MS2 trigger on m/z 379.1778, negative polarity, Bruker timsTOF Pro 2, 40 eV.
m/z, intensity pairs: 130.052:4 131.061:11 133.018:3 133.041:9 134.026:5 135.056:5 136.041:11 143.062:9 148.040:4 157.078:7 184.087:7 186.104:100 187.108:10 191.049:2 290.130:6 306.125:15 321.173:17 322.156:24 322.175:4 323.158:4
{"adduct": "[M-H]-", "neutral_mass": "380.1848", "precursor_ion": "C21H23N4O3-", "fragments": "322.156 C19H20N3O2-, 321.173 C19H21N4O-, 186.104 C11H12N3-", "formula": "C21H24N4O3", "rdbe": "12", "groups": "amide, methoxy, tertiary amine, benzene ring, pyrrolidine, imidazole", "smiles": "COc1ccc(CN2CCCC2c2nc3ccccc3[nH]2)cc1OCC(N)=O"}
